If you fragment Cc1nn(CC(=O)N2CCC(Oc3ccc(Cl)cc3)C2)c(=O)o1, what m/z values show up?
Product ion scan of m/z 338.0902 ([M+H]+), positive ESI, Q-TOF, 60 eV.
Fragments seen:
strong (>30%): 99.000 [C5H4Cl+] 125.016 [C7H6Cl+] 126.996 [C6H4ClO+]
medium (5-30%): 70.066 [C4H8N+] 80.050 [C5H6N+] 82.065 [C5H8N+] 83.025 [C3H3N2O+] 89.039 [C7H5+] 111.001 [C6H4Cl+] 117.070 [C9H9+] 123.056 131.051 [C9H7O+] 141.012 [C7H6ClO+] 145.065 [C10H9O+] 146.074 153.011 [C8H6ClO+]
CCS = 179.9
